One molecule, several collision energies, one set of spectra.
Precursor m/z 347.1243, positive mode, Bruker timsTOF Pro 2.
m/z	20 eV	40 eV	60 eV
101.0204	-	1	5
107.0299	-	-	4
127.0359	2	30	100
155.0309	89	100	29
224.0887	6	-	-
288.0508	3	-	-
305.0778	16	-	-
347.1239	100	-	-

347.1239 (C15H21F2N2O3S+) is most intense at low collision energy but is overtaken by 127.0359 (C7H5F2+) at high collision energy.
ADDUCT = [M+H]+
FRAGMENTS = 305.0778 C12H15F2N2O3S+, 155.0309 C8H5F2O+, 127.0359 C7H5F2+
FORMULA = C15H20F2N2O3S
NAME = 1-[4-(difluoromethyl)benzoyl]-N-(propan-2-yl)pyrrolidine-3-sulfonamide
SMILES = CC(C)NS(=O)(=O)C1CCN(C(=O)c2ccc(C(F)F)cc2)C1
